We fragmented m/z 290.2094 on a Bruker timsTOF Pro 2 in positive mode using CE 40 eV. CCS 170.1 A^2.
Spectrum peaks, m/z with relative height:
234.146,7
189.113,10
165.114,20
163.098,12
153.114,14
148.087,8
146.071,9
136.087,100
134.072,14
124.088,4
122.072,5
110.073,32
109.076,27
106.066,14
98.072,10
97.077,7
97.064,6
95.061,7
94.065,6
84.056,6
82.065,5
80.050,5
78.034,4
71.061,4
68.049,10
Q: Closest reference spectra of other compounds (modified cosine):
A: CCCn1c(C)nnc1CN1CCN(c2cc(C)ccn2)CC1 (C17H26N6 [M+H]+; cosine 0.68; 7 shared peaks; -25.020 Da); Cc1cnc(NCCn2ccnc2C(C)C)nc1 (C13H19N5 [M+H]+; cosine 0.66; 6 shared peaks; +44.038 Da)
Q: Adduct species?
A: [M+H]+
Q: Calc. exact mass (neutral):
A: 289.2015
Q: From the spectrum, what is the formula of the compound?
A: C14H23N7
Q: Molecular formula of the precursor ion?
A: C14H24N7+
Q: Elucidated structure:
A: Cc1nc2n(n1)CC(NCc1cn(C(C)(C)C)nn1)CC2
